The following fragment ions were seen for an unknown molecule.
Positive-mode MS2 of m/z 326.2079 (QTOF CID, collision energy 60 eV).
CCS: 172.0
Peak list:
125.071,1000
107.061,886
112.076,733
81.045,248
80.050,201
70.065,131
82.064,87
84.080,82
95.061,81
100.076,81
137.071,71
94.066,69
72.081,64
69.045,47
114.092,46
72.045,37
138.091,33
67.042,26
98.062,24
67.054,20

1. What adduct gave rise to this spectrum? [M+H]+
2. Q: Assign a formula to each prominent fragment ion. 125.071 C6H9N2O+; 112.076 C6H10NO+; 107.061 C6H7N2+; 81.045 C4H5N2+; 80.050 C5H6N+
3. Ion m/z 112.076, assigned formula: C6H10NO+
4. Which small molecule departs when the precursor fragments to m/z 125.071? C10H19NO3
5. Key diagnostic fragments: 100.076 = methylene-morpholinium
6. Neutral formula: C16H27N3O4
7. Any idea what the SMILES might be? C1(Cn2cccn2)CN(CC(O)COCC2CCCO2)CCO1
